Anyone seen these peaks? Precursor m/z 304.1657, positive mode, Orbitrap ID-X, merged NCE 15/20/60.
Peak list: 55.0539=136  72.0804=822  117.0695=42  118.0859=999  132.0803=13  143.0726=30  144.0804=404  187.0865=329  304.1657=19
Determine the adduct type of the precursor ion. [M+H]+. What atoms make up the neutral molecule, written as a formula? C16H21N3O3. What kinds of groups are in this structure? carboxylic acid, urea, benzene ring, indole. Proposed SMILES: CC(C)C(NC(=O)NCCc1c[nH]c2ccccc12)C(=O)O.
